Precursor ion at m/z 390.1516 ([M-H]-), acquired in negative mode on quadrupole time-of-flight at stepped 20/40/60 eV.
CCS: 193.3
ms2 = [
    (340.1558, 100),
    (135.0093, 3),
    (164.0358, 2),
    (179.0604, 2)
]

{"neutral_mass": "391.1595", "candidate_formulas": "C21H23F2NO4 (-1.6 ppm), C16H32ClF2NOS2 (+1.8 ppm), C12H19F6N7O (+8.6 ppm); 105 CHNOPSFCl formulas within 10 ppm", "formula": "C21H23F2NO4", "precursor_ion": "C21H22F2NO4-", "groups": "amide; methoxy; benzene ring", "smiles": "COc1ccc(C(=O)NCC2(c3ccccc3)CCOCC2)c(OC(F)F)c1"}
